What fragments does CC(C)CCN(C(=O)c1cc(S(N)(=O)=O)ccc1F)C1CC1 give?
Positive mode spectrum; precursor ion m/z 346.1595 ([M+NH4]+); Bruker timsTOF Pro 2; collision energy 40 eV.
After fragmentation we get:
30-100%:
126.1279 [C8H16N+],119.0492 [C8H7O+],100.1122 [C6H14N+],98.0966 [C6H12N+]
5-30%:
155.1305 [C9H17NO+],130.0686,91.0543 [C7H7+],84.0811 [C5H10N+]
